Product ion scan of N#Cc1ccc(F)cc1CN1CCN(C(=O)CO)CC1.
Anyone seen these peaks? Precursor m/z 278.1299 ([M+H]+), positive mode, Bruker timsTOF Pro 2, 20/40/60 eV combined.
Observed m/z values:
high (over 30%): [134.041 [C8H5FN+]	220.125 [C12H15FN3+]	278.131 [C14H17FN3O2+]]
mid (5 to 30%): [84.069 [C4H8N2+]	85.077 [C4H9N2+]	107.030 [C7H4F+]	128.071 [C6H10NO2+]	136.056 [C8H7FN+]	151.067 [C8H8FN2+]	177.083 [C10H10FN2+]	203.098 [C12H12FN2+]	235.088 [C12H12FN2O2+]]
low (up to 5%): [70.066 [C4H8N+]	83.061 [C4H7N2+]	260.120 [C14H15FN3O+]]
